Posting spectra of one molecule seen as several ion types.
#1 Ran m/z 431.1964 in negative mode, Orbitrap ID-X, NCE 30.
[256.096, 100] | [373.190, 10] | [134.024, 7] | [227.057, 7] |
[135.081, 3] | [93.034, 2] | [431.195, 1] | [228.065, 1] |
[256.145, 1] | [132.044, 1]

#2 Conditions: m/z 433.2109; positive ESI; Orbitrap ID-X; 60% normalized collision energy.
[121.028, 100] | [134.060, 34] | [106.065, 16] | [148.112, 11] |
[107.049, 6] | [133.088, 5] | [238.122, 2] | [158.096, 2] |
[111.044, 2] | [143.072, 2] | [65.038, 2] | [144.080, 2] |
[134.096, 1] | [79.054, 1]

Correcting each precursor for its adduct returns 432.2037 from 431.1964 as [M-H]-, 432.2036 from 433.2109 as [M+H]+.
1. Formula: C26H28N2O4
2. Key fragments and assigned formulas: from the [M+H]+ precursor, 148.112 C10H14N+, 134.060 C8H8NO+, 121.028 C7H5O2+, 107.049 C7H7O+, 106.065 C7H8N+
3. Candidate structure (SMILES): c1(NC(=O)c2ccc(OCC(=O)Nc3ccccc3C(C)C)cc2)ccccc1OCC
